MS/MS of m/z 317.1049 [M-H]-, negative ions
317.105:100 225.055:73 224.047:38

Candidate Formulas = C10H16ClFN8O (+0.7 ppm), C18H14N4O2 (+1.6 ppm), C13H22F4S2 (+7.1 ppm); 61 CHNOPSFCl formulas within 10 ppm
Formula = C18H14N4O2
Fragments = 225.055 C12H7N3O2-; 224.047 C12H6N3O2-
Smiles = N#Cc1c[nH]c(C(=O)Nc2cccc(OCc3ccncc3)c2)c1
Instrument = Bruker timsTOF Pro 2
Collision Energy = 20 eV
Ccs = 183.4
